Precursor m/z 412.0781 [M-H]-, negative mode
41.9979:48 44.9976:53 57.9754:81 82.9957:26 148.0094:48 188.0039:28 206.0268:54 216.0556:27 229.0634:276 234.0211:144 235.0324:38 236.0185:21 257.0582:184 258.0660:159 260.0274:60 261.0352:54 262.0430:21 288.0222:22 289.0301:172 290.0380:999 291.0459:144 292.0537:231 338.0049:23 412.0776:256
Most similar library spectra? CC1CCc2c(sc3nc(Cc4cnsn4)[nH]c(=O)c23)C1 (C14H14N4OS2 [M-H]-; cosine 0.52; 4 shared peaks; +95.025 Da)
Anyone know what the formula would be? C20H19N3O3S2
What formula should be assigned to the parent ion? C20H18N3O3S2-
Major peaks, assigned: 292.0537 C16H10N3OS-; 290.0380 C16H8N3OS-; 148.0094 C7H4N2S-
Neutral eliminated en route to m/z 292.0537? C4H8O2S
Structure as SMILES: CC(C)(C)S(=O)(=O)c1cc2c(Nc3ccc4scnc4c3)ccnc2cc1O
Instrument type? Orbitrap ID-X, MSn scans merged into one pseudo-MS2
CE: NCE 20/40/45/60 merged
